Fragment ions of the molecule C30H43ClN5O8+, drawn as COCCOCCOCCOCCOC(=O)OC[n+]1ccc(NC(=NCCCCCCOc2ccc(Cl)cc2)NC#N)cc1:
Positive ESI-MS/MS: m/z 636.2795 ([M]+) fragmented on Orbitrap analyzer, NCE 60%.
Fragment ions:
(55.054,19) [C4H7+]
(59.049,65) [C3H7O+]
(95.060,24) [C5H7N2+]
(103.075,5) [C5H11O2+]
(120.056,100) [C6H6N3+]
(125.071,5) [C6H9N2O+]
(132.056,5) [C7H6N3+]
(145.051,5) [C7H5N4+]
